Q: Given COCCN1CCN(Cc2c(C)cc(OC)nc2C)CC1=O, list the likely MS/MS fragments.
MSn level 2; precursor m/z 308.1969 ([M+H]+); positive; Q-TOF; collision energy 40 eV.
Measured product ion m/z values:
91.0547: I = 47 (C7H7+) | 107.0738: I = 49 (C7H9N+) | 117.0579: I = 22 (C8H7N+) | 118.0658: I = 113 (C8H8N+) | 122.0972: I = 21 (C8H12N+) | 135.0685: I = 77 (C8H9NO+) | 150.0922: I = 999 (C9H12NO+)
CCS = 173.6
